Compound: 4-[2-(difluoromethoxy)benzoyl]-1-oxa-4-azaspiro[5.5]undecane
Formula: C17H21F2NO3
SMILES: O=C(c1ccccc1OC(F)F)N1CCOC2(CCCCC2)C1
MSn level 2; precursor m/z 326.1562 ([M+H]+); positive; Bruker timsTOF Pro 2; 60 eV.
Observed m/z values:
dominant [>30%]	95.0297	123.0256	121.0292
intermediate [5-30%]	95.0861 [C7H11+]	171.0261 [C8H5F2O2+]	75.0234 [C6H3+]	77.0389 [C6H5+]	93.0339 [C6H5O+]	74.0155 [C6H2+]	91.0544 [C7H7+]
minor [<5%]	93.0701 [C7H9+]	74.0400	120.0447 [C7H6NO+]	102.0342 [C7H4N+]	105.0338 [C7H5O+]
Ion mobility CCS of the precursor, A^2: 169.7
